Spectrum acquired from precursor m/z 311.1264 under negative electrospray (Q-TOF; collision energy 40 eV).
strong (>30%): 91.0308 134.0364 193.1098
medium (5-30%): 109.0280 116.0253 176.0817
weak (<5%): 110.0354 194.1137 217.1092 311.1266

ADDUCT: [M-H]-
FRAGMENTS: 193.1098 C9H13N4O-, 134.0364 C6H4N3O-, 91.0308 C5H3N2-
FORMULA: C15H16N6O2
RDBE: 11
GROUPS: amide; aniline nitrogen; nitrile; piperidine
SMILES: N#Cc1c[nH]c(C(=O)NC2CCCN(c3ncc[nH]c3=O)C2)c1
